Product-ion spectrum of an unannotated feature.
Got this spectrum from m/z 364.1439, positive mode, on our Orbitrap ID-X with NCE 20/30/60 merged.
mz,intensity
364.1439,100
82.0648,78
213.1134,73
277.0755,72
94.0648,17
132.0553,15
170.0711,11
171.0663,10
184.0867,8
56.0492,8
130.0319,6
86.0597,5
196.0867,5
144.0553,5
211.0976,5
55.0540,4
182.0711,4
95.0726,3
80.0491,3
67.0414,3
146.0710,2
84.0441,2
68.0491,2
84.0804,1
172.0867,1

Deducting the [M+H]+ adduct from the precursor gives 364.1439 - 1.0073 = 363.1366 Da.
Within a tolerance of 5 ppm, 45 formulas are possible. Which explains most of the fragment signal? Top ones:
C16H21N5O3S +0.3 ppm, 100%
C14H15F2N9O -0.4 ppm, 98%
C17H14FN9 +2.8 ppm, 96%
NOTE: C16H21N5O3S and C14H15F2N9O tie on coverage -> reporting C16H21N5O3S (+0.3 ppm, RDBE 9)
So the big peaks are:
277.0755 C12H13N4O2S+, loss of morpholine (C4H9NO)
213.1134 C12H13N4+, loss of C4H9NO3S
184.0867 C11H10N3+, loss of C5H12N2O3S
170.0711 C10H8N3+, loss of C6H14N2O3S
132.0553 C7H6N3+, loss of C9H16N2O3S
94.0648 C6H8N+, loss of C10H14N4O3S
82.0648 C5H8N+, loss of C11H14N4O3S
Identity: 6-[1-(morpholine-4-sulfonyl)-octahydropyrrolo[2,3-c]pyrrol-5-yl]pyridine-3-carbonitrile, C16H21N5O3S, structure N#Cc1ccc(N2CC3CCN(S(=O)(=O)N4CCOCC4)C3C2)nc1.
